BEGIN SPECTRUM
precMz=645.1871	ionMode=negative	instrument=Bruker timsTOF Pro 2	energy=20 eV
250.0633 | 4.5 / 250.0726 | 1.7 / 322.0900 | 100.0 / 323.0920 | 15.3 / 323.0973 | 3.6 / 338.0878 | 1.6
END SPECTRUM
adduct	[2M-H]-
formula	C16H15F2NO4
precursor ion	C32H29F4N2O8-
fragments	322.0900 C16H14F2NO4-
